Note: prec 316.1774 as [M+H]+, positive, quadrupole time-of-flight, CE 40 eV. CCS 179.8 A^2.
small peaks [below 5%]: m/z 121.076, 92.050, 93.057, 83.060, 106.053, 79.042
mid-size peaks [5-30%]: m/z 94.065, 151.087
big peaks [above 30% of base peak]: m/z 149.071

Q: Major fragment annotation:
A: 151.087 C8H11N2O+; 149.071 C8H9N2O+; 121.076 C7H9N2+
Q: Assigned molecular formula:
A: C16H21N5O2
Q: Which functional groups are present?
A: amide; aniline nitrogen; pyridine; pyrazole
Q: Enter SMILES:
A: CN(C)c1ccc(C(=O)NC2CCOC2c2ccnn2C)cn1
Q: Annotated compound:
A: 6-(dimethylamino)-N-[(2S,3S)-2-(1-methyl-1H-pyrazol-5-yl)oxolan-3-yl]pyridine-3-carboxamide
